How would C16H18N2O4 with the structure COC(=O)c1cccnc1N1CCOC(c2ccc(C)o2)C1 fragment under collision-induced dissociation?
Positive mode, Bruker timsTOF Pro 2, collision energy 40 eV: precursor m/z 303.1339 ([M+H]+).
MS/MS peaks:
78.0339: I = 10 "C5H4N+"
106.0288: I = 11 "C6H4NO+"
119.0606: I = 10 "C7H7N2+"
147.0559: I = 100 "C8H7N2O+"
169.0765: I = 7 "C11H9N2+"
183.0558: I = 42 "C11H7N2O+"
185.0706: I = 10 "C11H9N2O+"
197.0710: I = 8 "C12H9N2O+"
198.0794: I = 28 "C12H10N2O+"
209.0714: I = 10 "C13H9N2O+"
215.0818: I = 8 "C12H11N2O2+"
258.1004: I = 8 "C14H14N2O3+"
CCS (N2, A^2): 165.8
